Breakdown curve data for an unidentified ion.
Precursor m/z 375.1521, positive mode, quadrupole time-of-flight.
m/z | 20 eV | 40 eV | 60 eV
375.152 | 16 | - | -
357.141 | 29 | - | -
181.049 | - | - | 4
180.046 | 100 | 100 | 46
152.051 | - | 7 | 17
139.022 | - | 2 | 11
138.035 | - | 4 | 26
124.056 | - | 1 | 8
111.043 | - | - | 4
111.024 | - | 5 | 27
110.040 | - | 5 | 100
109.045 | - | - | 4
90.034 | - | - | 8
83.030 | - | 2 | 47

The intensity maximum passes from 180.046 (C9H7FNO2+) at low energy to 110.040 (C6H5FN+) at high energy.
Adduct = [M+H]+
Fragments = 357.141 C20H19F2N2O2+; 180.046 C9H7FNO2+; 152.051 C8H7FNO+; 138.035 C7H5FNO+; 110.040 C6H5FN+
Formula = C20H20F2N2O3
Smiles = CC(=O)Nc1ccc(F)c(C(=O)N2CCC(O)(Cc3ccc(F)cc3)C2)c1
